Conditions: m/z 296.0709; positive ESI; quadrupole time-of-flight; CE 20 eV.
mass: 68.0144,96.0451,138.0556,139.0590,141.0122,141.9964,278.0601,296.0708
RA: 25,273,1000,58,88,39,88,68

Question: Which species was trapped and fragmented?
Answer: [M+H]+
Question: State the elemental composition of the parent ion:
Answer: C12H14N3O4S+
Question: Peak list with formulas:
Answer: 278.0601 C12H12N3O3S+, 138.0556 C7H8NO2+, 96.0451 C5H6NO+
Question: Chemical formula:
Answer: C12H13N3O4S
Question: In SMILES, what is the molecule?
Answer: CCc1noc(C)c1C(=O)NCc1nc(C(=O)O)cs1
